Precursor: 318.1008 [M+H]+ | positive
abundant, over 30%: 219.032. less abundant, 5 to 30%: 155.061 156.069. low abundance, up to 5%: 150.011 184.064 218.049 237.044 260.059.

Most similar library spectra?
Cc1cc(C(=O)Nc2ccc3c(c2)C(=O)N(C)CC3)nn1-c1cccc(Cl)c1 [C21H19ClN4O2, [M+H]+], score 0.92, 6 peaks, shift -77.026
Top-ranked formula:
C16H16ClN3O2
What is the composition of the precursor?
C16H17ClN3O2+
Total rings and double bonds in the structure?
10
Propose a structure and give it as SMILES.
Cc1cc(C(=O)N2CCC23COC3)nn1-c1ccc(Cl)cc1
Instrument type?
Bruker timsTOF Pro 2
Collision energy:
40 eV
CCS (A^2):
176.1
